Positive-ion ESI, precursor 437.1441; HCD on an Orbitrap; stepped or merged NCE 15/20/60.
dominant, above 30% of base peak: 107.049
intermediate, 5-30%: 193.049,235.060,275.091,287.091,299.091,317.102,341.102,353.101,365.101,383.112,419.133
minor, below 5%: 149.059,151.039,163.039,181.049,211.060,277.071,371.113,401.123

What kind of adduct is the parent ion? [M+H]+
Molecule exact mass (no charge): 436.1369
Annotated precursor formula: C21H25O10+
Which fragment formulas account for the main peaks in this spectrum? 353.101 C20H17O6+; 341.102 C19H17O6+; 317.102 C17H17O6+; 287.091 C16H15O5+; 107.049 C7H7O+
Which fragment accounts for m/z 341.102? C19H17O6+
Precursor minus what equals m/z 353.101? CH8O4
Characteristic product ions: 107.049 = hydroxybenzyl
Predicted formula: C21H24O10
Note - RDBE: 10
State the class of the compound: Phenylpropanoids and polyketides / Linear 1,3-diarylpropanoids
Natural-product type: Shikimates and Phenylpropanoids > Flavonoids > Chalcones
Structural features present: ketone, phenol, alcohol, benzene ring
Name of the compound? Nothofagin
Compound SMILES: O=C(CCc1ccc(O)cc1)c1c(O)cc(O)c(C2OC(CO)C(O)C(O)C2O)c1O
Which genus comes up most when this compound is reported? Aspalathus
